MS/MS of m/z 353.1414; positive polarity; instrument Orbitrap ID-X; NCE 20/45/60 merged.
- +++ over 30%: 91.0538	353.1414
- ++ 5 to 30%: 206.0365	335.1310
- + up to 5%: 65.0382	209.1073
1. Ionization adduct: [M+H]+
2. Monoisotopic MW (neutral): 352.1342
3. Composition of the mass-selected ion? C21H22ClN2O+
4. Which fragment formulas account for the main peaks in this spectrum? 335.1310 C21H20ClN2+; 209.1073 C14H13N2+; 206.0365 C11H9ClNO+; 91.0538 C7H7+; 65.0382 C5H5+
5. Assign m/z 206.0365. C11H9ClNO+
6. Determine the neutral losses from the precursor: H2O (water) to 335.1310
7. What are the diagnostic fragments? 91.0538 = benzyl/tropylium
8. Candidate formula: C21H21ClN2O
9. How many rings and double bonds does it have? 12
10. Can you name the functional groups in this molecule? alcohol; tertiary amine; benzene ring; pyridine; piperidine; aryl chloride
11. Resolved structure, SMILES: OC1(c2cc3ccccc3nc2Cl)CCN(Cc2ccccc2)CC1
